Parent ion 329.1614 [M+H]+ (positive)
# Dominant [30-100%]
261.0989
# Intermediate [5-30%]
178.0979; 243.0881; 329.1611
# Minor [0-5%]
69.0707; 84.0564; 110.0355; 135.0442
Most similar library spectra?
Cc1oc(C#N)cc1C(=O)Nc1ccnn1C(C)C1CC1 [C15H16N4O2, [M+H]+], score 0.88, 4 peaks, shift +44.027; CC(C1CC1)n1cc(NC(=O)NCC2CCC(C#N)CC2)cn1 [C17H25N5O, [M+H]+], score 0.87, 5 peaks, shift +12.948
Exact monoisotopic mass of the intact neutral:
328.1535
Formula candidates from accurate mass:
C17H20N4O3 (+1.8 ppm), C11H21N8O2P (+4.9 ppm), C12H26FN2O5P (-6.7 ppm), C12H26F2N4S2 (-7.8 ppm), C13H16N10O (+10.0 ppm); 45 CHNOPSFCl formulas within 10 ppm
Which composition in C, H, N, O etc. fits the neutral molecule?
C17H20N4O3
Calculated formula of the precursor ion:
C17H21N4O3+
Peak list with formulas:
261.0989 C12H13N4O3+; 243.0881 C12H11N4O2+; 178.0979 C9H12N3O+; 135.0442 C8H7O2+
SMILES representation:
CC(C1CC1)n1cc(NC(=O)NCc2ccc(C(=O)O)cc2)cn1
Which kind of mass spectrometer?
Bruker timsTOF Pro 2
Which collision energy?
20 eV
CCS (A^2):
188.2
